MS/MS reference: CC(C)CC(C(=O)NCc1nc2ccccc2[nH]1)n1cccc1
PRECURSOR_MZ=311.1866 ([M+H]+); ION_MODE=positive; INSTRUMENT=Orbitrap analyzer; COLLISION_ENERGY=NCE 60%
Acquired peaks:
{43.054(2) | 68.049(3) | 80.049(100) | 94.065(41) | 104.049(3) | 105.069(11) | 120.080(13) | 131.060(65) | 136.112(11)}
